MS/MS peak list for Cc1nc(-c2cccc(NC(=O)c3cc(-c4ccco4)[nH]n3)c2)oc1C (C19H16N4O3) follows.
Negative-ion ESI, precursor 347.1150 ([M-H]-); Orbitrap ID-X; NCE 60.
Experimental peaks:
picco 40.0188: 0.06 | picco 41.9981: 0.09 | picco 50.0031: 0.14 | picco 64.0187: 0.23 | picco 65.0140: 0.24 | picco 65.9980: 0.02 | picco 67.0184: 0.05 | picco 68.0136: 0.07 | picco 92.0136: 1.00 | picco 105.0453: 0.07 | picco 133.0401: 0.14 | picco 141.0452: 0.04 | picco 146.0969: 0.04 | picco 211.0870: 0.05
